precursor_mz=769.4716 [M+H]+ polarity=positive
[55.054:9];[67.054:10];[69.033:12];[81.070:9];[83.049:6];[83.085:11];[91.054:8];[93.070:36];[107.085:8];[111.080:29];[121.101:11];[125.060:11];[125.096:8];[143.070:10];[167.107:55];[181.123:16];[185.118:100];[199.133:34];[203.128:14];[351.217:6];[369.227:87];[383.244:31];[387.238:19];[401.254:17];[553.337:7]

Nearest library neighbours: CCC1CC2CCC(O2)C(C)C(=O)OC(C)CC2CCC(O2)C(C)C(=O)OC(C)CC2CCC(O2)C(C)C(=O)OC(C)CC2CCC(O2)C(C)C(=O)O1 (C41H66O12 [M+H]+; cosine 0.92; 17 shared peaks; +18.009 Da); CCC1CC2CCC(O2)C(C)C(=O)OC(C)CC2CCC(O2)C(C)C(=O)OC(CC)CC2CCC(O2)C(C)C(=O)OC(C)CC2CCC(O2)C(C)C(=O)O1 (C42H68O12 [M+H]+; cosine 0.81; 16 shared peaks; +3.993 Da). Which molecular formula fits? C41H68O13. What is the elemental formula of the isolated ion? C41H69O13+. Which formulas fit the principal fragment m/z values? 387.238 C20H35O7+; 383.244 C21H35O6+; 369.227 C20H33O6+; 199.133 C11H19O3+; 185.118 C10H17O3+; 167.107 C10H15O2+; 111.080 C7H11O+; 93.070 C7H9+. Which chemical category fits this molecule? Carboxylic acids and derivatives / Tetracarboxylic acids and derivatives. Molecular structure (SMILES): CCC(O)CC1CCC(C(C)C(=O)OC(C)CC2CCC(C(C)C(=O)OC(C)CC3CCC(C(C)C(=O)OC(C)CC4CCC(C(C)C(=O)O)O4)O3)O2)O1. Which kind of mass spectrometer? Orbitrap ID-X, MSn scans merged into one pseudo-MS2. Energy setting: stepped or merged NCE 15/20/40/60.
